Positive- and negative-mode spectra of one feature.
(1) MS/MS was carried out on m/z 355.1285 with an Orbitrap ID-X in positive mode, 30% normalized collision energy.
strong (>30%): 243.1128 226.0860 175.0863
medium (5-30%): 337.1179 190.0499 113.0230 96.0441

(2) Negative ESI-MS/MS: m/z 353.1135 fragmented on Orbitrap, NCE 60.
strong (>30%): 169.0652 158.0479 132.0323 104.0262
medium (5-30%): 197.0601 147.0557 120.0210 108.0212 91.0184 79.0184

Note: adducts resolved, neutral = 354.1212 from 355.1285 as [M+H]+, 354.1208 from 353.1135 as [M-H]-.
Q: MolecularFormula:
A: C19H18N2O5
Q: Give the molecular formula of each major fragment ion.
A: from the [M-H]- precursor, 197.0601 C13H9O2-, 158.0479 C9H6N2O-, 147.0557 C8H7N2O-, 132.0323 C7H4N2O-, 104.0262 C7H4O-
Q: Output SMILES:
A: COc1ccc(C2=NN(C(=O)C3CC3C(=O)O)C(c3ccco3)C2)cc1
